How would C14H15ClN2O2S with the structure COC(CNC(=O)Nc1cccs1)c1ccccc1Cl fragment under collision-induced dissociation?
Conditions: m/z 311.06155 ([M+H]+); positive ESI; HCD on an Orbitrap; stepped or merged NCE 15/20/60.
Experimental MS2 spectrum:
**S above 30% of base peak** 118.06489 119.07270 154.04157 279.03501
**M 5-30%** 67.04133 91.05391 100.02129
